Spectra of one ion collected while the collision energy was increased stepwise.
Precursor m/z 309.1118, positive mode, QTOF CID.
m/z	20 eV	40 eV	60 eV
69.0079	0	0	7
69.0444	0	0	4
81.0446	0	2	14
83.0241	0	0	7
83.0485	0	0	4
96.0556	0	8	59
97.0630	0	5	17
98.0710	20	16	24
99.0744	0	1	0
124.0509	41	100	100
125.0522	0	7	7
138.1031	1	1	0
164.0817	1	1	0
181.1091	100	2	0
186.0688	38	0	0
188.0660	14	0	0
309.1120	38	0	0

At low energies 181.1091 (C8H13N4O+) dominates the spectrum; 124.0509 (C5H6N3O+) does so at high energies.
{"adduct": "[M+H]+", "fragments": "186.0688 C9H13ClNO+, 181.1091 C8H13N4O+, 124.0509 C5H6N3O+, 98.0710 C4H8N3+, 96.0556 C4H6N3+, 81.0446 C4H5N2+", "formula": "C14H17ClN4O2", "smiles": "CC(CNC(=O)Nc1ccn(C)n1)Oc1ccc(Cl)cc1"}
